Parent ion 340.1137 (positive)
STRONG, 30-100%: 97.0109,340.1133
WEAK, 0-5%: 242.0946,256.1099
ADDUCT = [M+H]+
CANDIDATE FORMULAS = C12H17ClF3N5O (-2.8 ppm), C15H18FN3O3S (+3.3 ppm), C13H22ClNO7 (-6.1 ppm), C16H19FNO4P (+8.4 ppm); 74 CHNOPSFCl formulas within 10 ppm
FORMULA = C15H18FN3O3S
FRAGMENTS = 256.1099 C11H15FN3O3+, 242.0946 C10H13FN3O3+, 97.0109 C5H5S+
SMILES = COc1cc(C(=O)NCC2CC(F)CN2Cc2cccs2)on1
INSTRUMENT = Bruker timsTOF Pro 2
COLLISION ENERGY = 20 eV
CCS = 175.6
